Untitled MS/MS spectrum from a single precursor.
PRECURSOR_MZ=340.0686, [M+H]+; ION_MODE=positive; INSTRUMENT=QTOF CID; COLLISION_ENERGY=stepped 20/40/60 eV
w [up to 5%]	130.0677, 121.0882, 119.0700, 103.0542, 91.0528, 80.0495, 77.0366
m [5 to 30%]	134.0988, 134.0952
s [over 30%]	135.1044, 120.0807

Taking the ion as [M+H]+, the neutral mass is 340.0686 - 1.0073 = 339.0613 Da.
Accurate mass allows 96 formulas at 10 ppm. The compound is C15H17NO4S2 (+4.2 ppm, 8 rings plus double bonds).
Which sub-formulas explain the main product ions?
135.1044 C9H13N+, loss of C6H5O4S2
134.0952 C9H12N+, loss of C6H6O4S2
120.0807 C8H10N+, loss of C7H8O4S2
Assigned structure Cc1ccc(C)c(N(C)S(=O)(=O)c2cc(C)c(C(=O)O)s2)c1; molecular formula C15H17NO4S2.
